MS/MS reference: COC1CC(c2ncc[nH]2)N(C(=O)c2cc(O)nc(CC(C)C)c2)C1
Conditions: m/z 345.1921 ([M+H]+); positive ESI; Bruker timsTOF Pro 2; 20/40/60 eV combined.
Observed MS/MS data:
Mz 78.0347 Int 5
Mz 84.0816 Int 4
Mz 94.0292 Int 15
Mz 95.0609 Int 10
Mz 108.0449 Int 3
Mz 119.0609 Int 100
Mz 150.0919 Int 5
Mz 176.0590 Int 2
Mz 178.0869 Int 23
Mz 219.1136 Int 7
Mz 245.1294 Int 2
Mz 246.1249 Int 3
Mz 251.1398 Int 9
Mz 313.1669 Int 3
Mz 345.1927 Int 77
Collision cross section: 190.7
